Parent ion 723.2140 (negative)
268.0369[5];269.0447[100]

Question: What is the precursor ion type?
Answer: [M-H]-
Question: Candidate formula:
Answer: C33H40O18
Question: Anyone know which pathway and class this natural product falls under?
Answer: Shikimates and Phenylpropanoids > Flavonoids
Question: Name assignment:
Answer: Ligustroflavone
Question: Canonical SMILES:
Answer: OC1C(OCC2OC(Oc3cc(O)c4c(=O)cc(-c5ccc(O)cc5)oc4c3)C(OC3OC(C)C(O)C(O)C3O)C(O)C2O)OC(C)C(O)C1O
Question: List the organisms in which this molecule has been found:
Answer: Ligustrum vulgare
Question: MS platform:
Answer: Orbitrap ID-X
Question: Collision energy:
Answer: NCE 45
